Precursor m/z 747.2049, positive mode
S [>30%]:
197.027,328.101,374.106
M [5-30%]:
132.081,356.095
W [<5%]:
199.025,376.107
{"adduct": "[2M+H]+", "neutral_mass": "373.0984", "formula": "C19H19NO5S", "precursor_ion": "C38H39N2O10S2+", "smiles": "Cc1ccc(S(C)(=O)=O)cc1C(=O)N1Cc2ccccc2CC1C(=O)O", "instrument": "Bruker timsTOF Pro 2", "collision_energy": "40 eV", "ccs": "258.3"}
